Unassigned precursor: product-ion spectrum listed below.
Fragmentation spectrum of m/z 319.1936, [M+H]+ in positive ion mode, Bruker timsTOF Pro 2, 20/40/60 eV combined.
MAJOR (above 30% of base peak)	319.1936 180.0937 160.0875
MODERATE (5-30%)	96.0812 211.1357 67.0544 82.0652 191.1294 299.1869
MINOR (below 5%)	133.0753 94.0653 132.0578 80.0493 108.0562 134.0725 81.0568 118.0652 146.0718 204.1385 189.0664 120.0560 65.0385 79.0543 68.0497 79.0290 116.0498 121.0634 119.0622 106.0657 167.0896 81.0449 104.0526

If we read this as [M+H]+, the neutral should be 319.1936 - 1.0073 = 318.1863 Da.
Formula: C17H23FN4O, +2.3 ppm, RDBE 8 (one of 17 candidates at 10 ppm).
Assigned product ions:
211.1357 C10H16FN4+, loss of C7H8O
180.0937 C9H11FN3+, loss of C8H13NO
160.0875 C9H10N3+, loss of C8H14FNO
96.0812 C6H10N+, loss of C11H14FN3O
67.0544 C5H7+, loss of C12H17FN4O
Cleaved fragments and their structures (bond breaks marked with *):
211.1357 *N(C)CC1CC(F)CN1c1ccncn1
180.0937 *CC1CC(F)CN1c1ccncn1
160.0875 *CC1CC(*)CN1c1ccncn1
67.0544 *C1C=CCC1
Structure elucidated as CN(CC1CC(F)CN1c1ccncn1)C(=O)CC1C=CCC1; its formula is C17H23FN4O.
